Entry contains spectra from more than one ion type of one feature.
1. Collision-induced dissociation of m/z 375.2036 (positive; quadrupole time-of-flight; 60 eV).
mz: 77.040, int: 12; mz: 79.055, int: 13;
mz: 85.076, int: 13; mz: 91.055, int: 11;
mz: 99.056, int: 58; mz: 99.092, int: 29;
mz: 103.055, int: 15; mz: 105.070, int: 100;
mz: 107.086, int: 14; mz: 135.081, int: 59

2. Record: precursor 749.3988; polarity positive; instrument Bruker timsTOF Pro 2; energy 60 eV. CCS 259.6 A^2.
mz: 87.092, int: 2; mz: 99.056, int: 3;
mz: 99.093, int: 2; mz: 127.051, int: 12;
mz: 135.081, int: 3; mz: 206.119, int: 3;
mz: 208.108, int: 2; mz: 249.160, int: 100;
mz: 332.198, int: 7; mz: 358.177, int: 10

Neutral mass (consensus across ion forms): 374.1963 from 375.2036 as [M+H]+, 374.1958 from 749.3988 as [2M+H]+
Question: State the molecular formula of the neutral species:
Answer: C19H26N4O4
Question: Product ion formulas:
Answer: from the [M+H]+ precursor, 135.081 C9H11O+, 105.070 C8H9+, 103.055 C8H7+, 99.092 C5H11N2+, 99.056 C4H7N2O+
Question: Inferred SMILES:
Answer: Cc1cc(C)cc(OCC(=O)N2CCN(C(=O)C3(NC(N)=O)CC3)CC2)c1
Question: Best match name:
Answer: (1-{4-[2-(3,5-dimethylphenoxy)acetyl]piperazine-1-carbonyl}cyclopropyl)urea
